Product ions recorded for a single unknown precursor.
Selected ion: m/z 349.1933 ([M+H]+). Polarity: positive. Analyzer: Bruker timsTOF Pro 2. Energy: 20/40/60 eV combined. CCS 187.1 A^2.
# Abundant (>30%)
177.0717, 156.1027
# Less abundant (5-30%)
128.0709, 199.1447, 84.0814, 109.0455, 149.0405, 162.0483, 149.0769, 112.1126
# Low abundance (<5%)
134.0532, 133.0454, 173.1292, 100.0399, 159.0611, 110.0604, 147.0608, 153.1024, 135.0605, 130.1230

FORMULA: C19H25FN2O3
SMILES: CCOC1CCN(C(=O)NC(C)c2oc3ccc(F)cc3c2C)CC1
